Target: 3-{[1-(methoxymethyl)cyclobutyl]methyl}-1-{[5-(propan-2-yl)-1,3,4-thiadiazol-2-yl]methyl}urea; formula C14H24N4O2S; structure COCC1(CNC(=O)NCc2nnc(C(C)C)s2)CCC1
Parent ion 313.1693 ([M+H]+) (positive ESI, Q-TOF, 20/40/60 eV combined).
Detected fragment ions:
large, > 30 % at m/z 158.0754 [C6H12N3S+], 129.0488 [C5H9N2S+].
medium, 5–30 % at m/z 184.0546 [C7H10N3OS+], 141.0488 [C6H9N2S+], 130.1233 [C7H16NO+], 113.0430, 81.0711 [C6H9+], 79.0555 [C6H7+], 77.0397 [C6H5+].
small, ≤ 5 % at m/z 114.0255 [C4H6N2S+], 87.0022 [C2H3N2S+], 85.0116.
